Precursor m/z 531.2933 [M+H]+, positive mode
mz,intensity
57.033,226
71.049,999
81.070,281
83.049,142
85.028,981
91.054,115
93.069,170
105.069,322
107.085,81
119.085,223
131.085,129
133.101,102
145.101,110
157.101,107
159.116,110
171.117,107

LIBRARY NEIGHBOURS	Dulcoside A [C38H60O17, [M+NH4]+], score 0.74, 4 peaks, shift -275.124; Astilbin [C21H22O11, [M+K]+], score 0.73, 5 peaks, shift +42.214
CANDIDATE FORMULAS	C19H44ClN8O5P (-0.1 ppm), C24H43N4O7P (-1.7 ppm), C30H42O8 (-3.7 ppm); 107 CHNOPSFCl formulas within 5 ppm
FORMULA	C30H42O8
FRAGMENTS	105.069 C8H9+, 85.028 C4H5O2+, 81.070 C6H9+, 71.049 C4H7O+, 57.033 C3H5O+
RDBE	10
CLASS	Lipids and lipid-like molecules > Steroids and steroid derivatives > Steroid lactones
NP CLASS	Terpenoids / Steroids
SMILES	CC1OC(OC2C=C3CCC4C(CCC5(C)C(c6ccc(=O)oc6)CCC45O)C3(C)CC2)C(O)C(O)C1O
NAME	proscillaridin
MAIN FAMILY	Hyacinthaceae
INSTRUMENT	Orbitrap ID-X
COLLISION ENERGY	NCE 60
